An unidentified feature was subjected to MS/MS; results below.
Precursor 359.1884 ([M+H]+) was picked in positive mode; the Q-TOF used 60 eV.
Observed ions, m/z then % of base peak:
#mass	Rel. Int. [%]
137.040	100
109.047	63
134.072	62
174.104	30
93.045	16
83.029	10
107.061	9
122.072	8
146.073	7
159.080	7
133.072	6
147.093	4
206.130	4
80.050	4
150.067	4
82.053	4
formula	C19H23FN4O2
smiles	COC1CC(CNC(=O)c2cc(C)ccc2F)N(c2cc(C)ncn2)C1
